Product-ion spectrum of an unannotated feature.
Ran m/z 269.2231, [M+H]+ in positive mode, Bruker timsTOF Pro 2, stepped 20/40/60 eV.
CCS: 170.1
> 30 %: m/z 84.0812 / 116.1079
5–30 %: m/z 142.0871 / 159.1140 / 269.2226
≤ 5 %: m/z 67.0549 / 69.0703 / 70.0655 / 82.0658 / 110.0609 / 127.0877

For [M+H]+ the neutral molecule weighs 269.2231 - 1.0073 = 268.2158.
10 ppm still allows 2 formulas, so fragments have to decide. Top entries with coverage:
C15H28N2O2 +2.8 ppm, 100%
C8H25FN8O +8.5 ppm, 58%
The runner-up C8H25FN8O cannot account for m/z 159.1140, which C15H28N2O2 explains as C7H15N2O2+.
Given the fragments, C15H28N2O2 is the most plausible formula (+2.8 ppm; RDBE 3).
Peak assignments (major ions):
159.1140 C7H15N2O2+, loss of C8H14
142.0871 C7H12NO2+, loss of C8H17N
116.1079 C6H14NO+, loss of C9H15NO
84.0812 C5H10N+, loss of C10H19NO2; tetrahydropyridinium (piperidine type)
Product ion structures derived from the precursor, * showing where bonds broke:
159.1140 *NC(=O)N1CCC(OC)CC1
142.0871 *C(=O)N1CCC(OC)CC1
116.1079 *N1CCC(OC)CC1
84.0812 *C1CCN(*)CC1
ID: COC1CCN(C(=O)NC2CCCCCCC2)CC1  FORMULA: C15H28N2O2
